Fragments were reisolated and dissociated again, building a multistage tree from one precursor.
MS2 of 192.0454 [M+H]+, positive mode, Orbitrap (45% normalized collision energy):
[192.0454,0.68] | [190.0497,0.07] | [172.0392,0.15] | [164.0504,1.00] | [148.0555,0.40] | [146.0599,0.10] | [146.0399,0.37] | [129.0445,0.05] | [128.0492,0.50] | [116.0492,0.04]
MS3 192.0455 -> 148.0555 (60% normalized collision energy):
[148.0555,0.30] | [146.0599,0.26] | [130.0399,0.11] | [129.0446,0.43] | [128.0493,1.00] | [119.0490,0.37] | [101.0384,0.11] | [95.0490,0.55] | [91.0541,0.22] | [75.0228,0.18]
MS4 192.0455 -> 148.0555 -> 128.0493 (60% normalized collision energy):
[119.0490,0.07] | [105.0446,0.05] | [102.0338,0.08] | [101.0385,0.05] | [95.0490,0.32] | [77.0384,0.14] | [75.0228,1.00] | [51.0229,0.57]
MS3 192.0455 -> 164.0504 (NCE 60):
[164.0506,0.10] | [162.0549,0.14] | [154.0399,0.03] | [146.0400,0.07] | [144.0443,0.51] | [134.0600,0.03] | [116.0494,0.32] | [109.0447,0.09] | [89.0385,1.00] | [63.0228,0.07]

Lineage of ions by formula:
C10H7FNO2+ -(CO2)-> C9H7FN+ -(FH)-> C9H6N+
C10H7FNO2+ -(CO)-> C9H7FNO+
1. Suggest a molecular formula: C10H6FNO2
2. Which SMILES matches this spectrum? c1(C(=O)O)cnc2c(F)cccc2c1
